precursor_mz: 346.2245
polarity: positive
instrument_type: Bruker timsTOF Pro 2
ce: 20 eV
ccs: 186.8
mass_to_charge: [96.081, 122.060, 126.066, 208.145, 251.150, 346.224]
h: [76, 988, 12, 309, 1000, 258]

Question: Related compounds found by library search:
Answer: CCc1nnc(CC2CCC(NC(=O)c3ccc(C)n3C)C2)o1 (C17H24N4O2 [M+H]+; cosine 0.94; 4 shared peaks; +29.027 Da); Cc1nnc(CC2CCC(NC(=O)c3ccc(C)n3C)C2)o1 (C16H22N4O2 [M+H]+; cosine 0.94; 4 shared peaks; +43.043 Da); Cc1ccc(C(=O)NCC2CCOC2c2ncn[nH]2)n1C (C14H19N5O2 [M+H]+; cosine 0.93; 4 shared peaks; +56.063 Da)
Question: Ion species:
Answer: [M+H]+
Question: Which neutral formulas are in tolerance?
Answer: C10H29ClFN9O (+1.3 ppm), C18H27N5O2 (+2.2 ppm), C15H31ClF3N3 (+3.9 ppm), C12H29F2N5O4 (-4.5 ppm), C15H28F5N3 (-9.0 ppm); 19 CHNOPSFCl formulas within 10 ppm
Question: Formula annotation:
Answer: C18H27N5O2
Question: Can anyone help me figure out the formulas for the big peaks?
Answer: 251.150 C12H19N4O2+; 208.145 C11H18N3O+; 122.060 C7H8NO+; 96.081 C6H10N+
Question: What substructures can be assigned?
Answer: amide
Question: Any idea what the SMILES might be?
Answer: Cc1ccc(C(=O)NC2CCCCC2Cc2nn(C)c(=O)n2C)n1C
